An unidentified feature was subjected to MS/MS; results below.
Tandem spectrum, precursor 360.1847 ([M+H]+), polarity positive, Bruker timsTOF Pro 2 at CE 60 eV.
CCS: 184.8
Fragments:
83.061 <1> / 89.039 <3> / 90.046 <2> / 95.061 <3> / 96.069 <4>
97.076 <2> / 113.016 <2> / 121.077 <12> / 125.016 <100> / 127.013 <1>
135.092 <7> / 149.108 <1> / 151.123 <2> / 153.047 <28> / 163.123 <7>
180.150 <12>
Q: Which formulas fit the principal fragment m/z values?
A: 180.150 C10H18N3+, 153.047 C9H10Cl+, 135.092 C8H11N2+, 125.016 C7H6Cl+, 121.077 C7H9N2+
Q: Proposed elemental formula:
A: C20H26ClN3O
Q: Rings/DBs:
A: 9
Q: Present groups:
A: amide; benzene ring; piperidine; imidazole; aryl chloride
Q: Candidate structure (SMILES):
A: Cn1ccnc1CC1CCCN(C(=O)C(C)(C)c2cccc(Cl)c2)C1
Q: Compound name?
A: 2-(3-chlorophenyl)-2-methyl-1-{3-[(1-methyl-1H-imidazol-2-yl)methyl]piperidin-1-yl}propan-1-one
